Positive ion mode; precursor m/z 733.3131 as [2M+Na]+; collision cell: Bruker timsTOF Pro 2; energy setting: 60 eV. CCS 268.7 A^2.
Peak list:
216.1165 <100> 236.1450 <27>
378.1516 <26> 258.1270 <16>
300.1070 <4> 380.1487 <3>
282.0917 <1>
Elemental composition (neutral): C18H26FNO3S
Parent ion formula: C36H52F2N2NaO6S2+
In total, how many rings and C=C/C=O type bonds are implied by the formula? 6
Structure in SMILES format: c1c(F)cccc1CC1CCN(C(=O)CS(=O)(=O)C(C)(C)C)CC1
